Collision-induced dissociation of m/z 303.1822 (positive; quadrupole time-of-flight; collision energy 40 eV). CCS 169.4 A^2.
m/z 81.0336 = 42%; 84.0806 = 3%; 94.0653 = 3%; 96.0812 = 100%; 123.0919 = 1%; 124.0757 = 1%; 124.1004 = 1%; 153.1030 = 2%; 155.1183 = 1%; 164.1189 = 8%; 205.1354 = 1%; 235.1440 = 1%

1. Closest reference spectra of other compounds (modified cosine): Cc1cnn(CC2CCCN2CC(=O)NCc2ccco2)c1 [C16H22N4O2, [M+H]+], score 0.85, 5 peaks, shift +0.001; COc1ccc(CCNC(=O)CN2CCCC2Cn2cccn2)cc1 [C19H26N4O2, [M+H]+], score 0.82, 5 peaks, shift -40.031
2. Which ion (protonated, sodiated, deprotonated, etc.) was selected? [M+H]+
3. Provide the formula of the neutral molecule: C16H22N4O2
4. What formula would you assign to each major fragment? 164.1189 C9H14N3+; 96.0812 C6H10N+; 84.0806 C5H10N+; 81.0336 C5H5O+
5. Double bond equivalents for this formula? 8
6. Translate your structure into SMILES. CN(Cc1ccco1)C(=O)CN1CCCC1Cn1cccn1
